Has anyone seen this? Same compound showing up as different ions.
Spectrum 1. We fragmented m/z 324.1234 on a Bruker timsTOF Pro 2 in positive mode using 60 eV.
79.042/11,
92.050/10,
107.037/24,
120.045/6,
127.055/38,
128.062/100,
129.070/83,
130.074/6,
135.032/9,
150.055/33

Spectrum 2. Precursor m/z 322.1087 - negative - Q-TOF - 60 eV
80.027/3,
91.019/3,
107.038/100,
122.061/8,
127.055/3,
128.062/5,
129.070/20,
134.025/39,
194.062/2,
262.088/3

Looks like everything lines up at 323.1161 from 324.1234 as [M+H]+; 323.1160 from 322.1087 as [M-H]- neutral.
{"formula": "C19H17NO4", "fragments": "from the [M-H]- precursor, 134.025 C7H4NO2-, 129.070 C10H9-, 128.062 C10H8-, 122.061 C7H8NO-, 107.038 C6H5NO-", "name": "4-{1H,1aH,6H,6aH-cyclopropa[a]indene-1-amido}-2-methoxybenzoic acid", "smiles": "COc1cc(NC(=O)C2C3Cc4ccccc4C32)ccc1C(=O)O"}
